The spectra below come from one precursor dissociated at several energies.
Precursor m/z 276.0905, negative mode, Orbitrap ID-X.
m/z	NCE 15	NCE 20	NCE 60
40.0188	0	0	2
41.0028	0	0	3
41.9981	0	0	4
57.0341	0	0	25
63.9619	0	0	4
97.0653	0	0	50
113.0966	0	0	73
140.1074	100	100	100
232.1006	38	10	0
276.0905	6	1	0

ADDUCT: [M-H]-
FORMULA: C11H19NO5S
SMILES: CCCCCC(=O)N1CCS(=O)(=O)CC1C(=O)O
NAME: 4-Hexanoyl-1,1-dioxo-1,4-thiazinane-3-carboxylic acid
